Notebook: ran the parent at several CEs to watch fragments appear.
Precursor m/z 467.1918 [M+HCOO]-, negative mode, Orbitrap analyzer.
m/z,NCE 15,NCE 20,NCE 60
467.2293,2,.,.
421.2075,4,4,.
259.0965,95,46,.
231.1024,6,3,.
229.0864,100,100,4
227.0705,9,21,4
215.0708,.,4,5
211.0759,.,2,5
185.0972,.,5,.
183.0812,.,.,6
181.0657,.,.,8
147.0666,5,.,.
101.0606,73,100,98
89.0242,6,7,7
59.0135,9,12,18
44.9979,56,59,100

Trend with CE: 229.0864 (C14H13O3-) dominant early, 44.9979 (CHO2-) dominant late.
For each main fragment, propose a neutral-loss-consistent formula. 259.0965 C15H15O4-; 229.0864 C14H13O3-; 101.0606 C5H9O2-; 59.0135 C2H3O2-; 44.9979 CHO2-. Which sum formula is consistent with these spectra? C22H30O8. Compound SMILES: C=C1C(=O)OC2C=C(CO)CCC=C(CO)C(OC(C)=O)C(OC(=O)C(C)CC)C12.
